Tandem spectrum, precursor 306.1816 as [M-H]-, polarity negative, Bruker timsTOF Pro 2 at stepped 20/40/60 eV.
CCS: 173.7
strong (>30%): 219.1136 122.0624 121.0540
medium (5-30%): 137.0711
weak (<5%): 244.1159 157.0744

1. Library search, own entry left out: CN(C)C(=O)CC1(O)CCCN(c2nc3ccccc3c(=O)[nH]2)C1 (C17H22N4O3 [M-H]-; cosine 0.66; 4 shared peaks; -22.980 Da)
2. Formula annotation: C16H25N3O3
3. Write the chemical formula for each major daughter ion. 219.1136 C12H15N2O2-, 137.0711 C7H9N2O-, 122.0624 C7H8NO-, 121.0540 C7H7NO-
4. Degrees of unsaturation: 6
5. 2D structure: c1(C)ccc(O)c(CN2CCCC(O)(CC(=O)N(C)C)C2)n1
